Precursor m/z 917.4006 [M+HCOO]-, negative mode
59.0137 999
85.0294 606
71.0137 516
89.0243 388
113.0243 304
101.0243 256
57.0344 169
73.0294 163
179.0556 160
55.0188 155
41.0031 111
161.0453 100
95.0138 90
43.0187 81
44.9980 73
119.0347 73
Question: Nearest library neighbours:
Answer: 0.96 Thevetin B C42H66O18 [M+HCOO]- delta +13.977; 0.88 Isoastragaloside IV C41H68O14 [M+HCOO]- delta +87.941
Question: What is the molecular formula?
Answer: C42H64O19
Question: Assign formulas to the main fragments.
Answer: 113.0243 C5H5O3-, 89.0243 C3H5O3-, 85.0294 C4H5O2-, 71.0137 C3H3O2-, 59.0137 C2H3O2-
Question: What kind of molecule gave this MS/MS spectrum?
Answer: Steroids and steroid derivatives / Steroid lactones
Question: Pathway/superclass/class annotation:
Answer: Terpenoids; Steroids
Question: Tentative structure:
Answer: COC1C(O)C(OC2CCC3(C=O)C(CCC4C3CCC3(C)C(C5=CC(=O)OC5)CCC43O)C2)OC(C)C1OC1OC(COC2OC(CO)C(O)C(O)C2O)C(O)C(O)C1O
Question: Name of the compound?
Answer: Thevetin A
Question: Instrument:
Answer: Orbitrap ID-X, MSn scans merged into one pseudo-MS2
Question: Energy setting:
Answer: merged NCE 20/30/40/60
